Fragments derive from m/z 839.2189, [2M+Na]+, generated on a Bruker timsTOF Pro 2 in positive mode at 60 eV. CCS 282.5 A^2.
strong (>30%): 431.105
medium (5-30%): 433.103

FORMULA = C22H20N2O4S
